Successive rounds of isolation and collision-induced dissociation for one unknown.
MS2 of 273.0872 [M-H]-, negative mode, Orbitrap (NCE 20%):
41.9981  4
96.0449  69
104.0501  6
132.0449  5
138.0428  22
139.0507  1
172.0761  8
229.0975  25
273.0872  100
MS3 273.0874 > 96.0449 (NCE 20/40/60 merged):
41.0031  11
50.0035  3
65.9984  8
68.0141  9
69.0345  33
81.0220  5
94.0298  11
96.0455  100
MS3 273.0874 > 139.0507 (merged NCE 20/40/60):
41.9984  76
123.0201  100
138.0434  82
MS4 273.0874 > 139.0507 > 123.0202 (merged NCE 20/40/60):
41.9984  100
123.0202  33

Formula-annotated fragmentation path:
C14H13N2O4- -(C9H7NO3)-> C5H6NO-
C14H13N2O4- -(C8H6O2)-> C6H7N2O2- -(CH4)-> C5H3N2O2-
{"formula": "C14H14N2O4", "smiles": "Cc1noc(C)c1C(=O)NCc1cccc(C(=O)O)c1"}
